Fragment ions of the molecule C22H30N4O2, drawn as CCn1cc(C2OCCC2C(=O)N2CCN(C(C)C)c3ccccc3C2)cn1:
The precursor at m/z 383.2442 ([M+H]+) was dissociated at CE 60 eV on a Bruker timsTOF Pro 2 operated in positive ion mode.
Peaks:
mz = np.array([91.055, 105.071, 106.066, 109.077, 112.076, 117.058, 120.082, 130.066, 131.061, 131.074, 132.081, 146.097, 147.092, 148.113, 172.112, 189.139])
intensity = np.array([16, 10, 10, 20, 15, 100, 13, 11, 10, 25, 99, 27, 20, 36, 13, 10])
label = ["C7H7+", "", "C7H8N+", "C6H9N2+", "C6H10NO+", "C8H7N+", "C8H10N+", "C9H8N+", "C8H7N2+", "C9H9N+", "C9H10N+", "C10H12N+", "C9H11N2+", "C10H14N+", "C12H14N+", "C12H17N2+"]
CCS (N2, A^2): 187.0
